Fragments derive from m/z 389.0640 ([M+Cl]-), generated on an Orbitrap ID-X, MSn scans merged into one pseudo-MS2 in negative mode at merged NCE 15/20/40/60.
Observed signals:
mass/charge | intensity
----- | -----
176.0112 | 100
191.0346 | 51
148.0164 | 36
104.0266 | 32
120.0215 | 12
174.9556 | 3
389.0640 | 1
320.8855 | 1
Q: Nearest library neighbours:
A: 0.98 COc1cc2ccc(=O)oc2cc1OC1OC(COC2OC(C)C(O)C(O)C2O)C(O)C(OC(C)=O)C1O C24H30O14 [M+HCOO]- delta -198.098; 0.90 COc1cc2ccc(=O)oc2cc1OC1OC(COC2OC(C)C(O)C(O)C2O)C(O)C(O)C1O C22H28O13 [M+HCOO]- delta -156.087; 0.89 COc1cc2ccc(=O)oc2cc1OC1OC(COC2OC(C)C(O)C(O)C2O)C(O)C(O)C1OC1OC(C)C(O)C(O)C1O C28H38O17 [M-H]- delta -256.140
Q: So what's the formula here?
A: C16H18O9
Q: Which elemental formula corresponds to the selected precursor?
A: C16H18ClO9-
Q: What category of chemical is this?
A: Phenylpropanoids and polyketides > Coumarins and derivatives > Coumarin glycosides
Q: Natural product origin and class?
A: Shikimates and Phenylpropanoids; Coumarins
Q: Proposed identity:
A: Scopolin
Q: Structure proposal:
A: COc1cc2ccc(=O)oc2cc1OC1OC(CO)C(O)C(O)C1O
Q: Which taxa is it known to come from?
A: Murraya paniculata, Artemisia iwayomogi, Artemisia gmelinii, Salsola laricifolia and 32 more
